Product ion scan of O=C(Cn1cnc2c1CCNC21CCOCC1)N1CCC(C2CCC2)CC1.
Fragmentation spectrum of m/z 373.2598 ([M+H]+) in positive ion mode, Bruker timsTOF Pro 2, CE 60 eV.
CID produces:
{"peaks": [[344.2344, 9, "C20H30N3O2+"], [316.2075, 14], [314.2239, 76, "C19H28N3O+"], [298.1921, 8, "C18H24N3O+"], [287.1907, 32], [286.1924, 100, "C17H24N3O+"], [176.0851, 7], [175.0875, 23, "C10H11N2O+"], [159.0923, 6, "C10H11N2+"], [152.1440, 16, "C10H18N+"], [147.0923, 12, "C9H11N2+"], [140.1439, 9, "C9H18N+"], [138.1281, 42, "C9H16N+"], [133.0761, 6, "C8H9N2+"], [124.1126, 15, "C8H14N+"], [110.0969, 15, "C7H12N+"]]}
